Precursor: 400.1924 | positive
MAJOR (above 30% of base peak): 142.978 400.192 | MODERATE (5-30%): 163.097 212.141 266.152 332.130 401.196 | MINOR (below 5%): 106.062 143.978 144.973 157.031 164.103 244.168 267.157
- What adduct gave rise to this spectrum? [M+Na]+
- Which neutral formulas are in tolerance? C21H31NO3S (+1.9 ppm), C11H29F2N7O3S (+3.0 ppm), C17H31NO8 (-4.7 ppm), C12H30F2N5O4P (+7.5 ppm), C16H29F2N5OS (-7.7 ppm); 42 CHNOPSFCl formulas within 10 ppm
- MolecularFormula: C21H31NO3S
- Equivalents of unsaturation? 7
- Compound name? 3-(cyclopentanesulfonyl)-1-[4-(2-phenylethyl)piperidin-1-yl]propan-1-one
- Resolved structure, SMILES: O=C(CCS(=O)(=O)C1CCCC1)N1CCC(CCc2ccccc2)CC1
- Instrument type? Bruker timsTOF Pro 2
- CE: 40 eV
- CCS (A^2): 192.1
